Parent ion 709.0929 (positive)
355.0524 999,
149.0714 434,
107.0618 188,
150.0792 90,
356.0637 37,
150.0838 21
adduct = [2M+H]+
formula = C15H15ClN2O4S
precursor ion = C30H31Cl2N4O8S2+
smiles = COc1cc(S(=O)(=O)Nc2ccc(NC(C)=O)cc2)ccc1Cl
name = N-[4-(4-chloro-3-methoxybenzenesulfonamido)phenyl]acetamide
instrument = Bruker timsTOF Pro 2
collision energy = 40 eV
ccs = 256.4
